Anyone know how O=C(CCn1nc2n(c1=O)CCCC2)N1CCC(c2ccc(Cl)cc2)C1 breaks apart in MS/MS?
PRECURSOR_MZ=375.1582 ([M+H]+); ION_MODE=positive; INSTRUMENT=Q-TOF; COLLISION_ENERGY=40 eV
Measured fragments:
s above 30% of base peak:
140.082 [C6H10N3O+]	152.082 [C7H10N3O+]	236.084 [C13H15ClNO+]
m 5-30%:
182.074 [C10H13ClN+]	194.093 [C9H12N3O2+]
w below 5%:
165.047 [C10H10Cl+]
